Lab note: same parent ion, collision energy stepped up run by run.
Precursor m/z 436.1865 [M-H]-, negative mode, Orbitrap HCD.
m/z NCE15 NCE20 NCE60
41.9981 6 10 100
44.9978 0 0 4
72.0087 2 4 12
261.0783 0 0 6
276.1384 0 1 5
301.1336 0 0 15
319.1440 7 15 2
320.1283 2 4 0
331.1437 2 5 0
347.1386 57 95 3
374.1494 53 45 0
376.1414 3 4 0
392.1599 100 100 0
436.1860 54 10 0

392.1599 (C22H22N3O4-) is most intense at low collision energy but is overtaken by 41.9981 (CNO-) at high collision energy.
{"fragments": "392.1599 C22H22N3O4-, 374.1494 C22H20N3O3-, 347.1386 C21H19N2O3-, 319.1440 C20H19N2O2-, 301.1336 C20H17N2O-, 72.0087 C2H2NO2-, 41.9981 CNO-", "formula": "C24H27N3O5", "class": "Benzenoids > Benzene and substituted derivatives > Benzoic acids and derivatives", "smiles": "c1(C#Cc2ccc(CN3CCOCC3)cc2)ccc(C(=O)NC(C(=O)NO)C(C)O)cc1"}
